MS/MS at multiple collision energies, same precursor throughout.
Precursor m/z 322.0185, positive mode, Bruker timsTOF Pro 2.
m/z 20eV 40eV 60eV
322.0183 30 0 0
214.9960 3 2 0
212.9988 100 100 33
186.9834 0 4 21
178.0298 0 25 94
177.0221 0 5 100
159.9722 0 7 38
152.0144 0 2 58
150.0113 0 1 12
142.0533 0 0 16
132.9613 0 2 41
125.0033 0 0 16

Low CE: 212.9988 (C9H7Cl2N2+) most intense. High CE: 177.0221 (C9H6ClN2+) most intense.
Precursor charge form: [M+H]+. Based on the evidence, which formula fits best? C11H13Cl2N3O2S. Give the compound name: N-[1-(5,6-dichloro-1H-1,3-benzodiazol-2-yl)ethyl]ethane-1-sulfonamide. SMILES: CCS(=O)(=O)NC(C)c1nc2cc(Cl)c(Cl)cc2[nH]1.
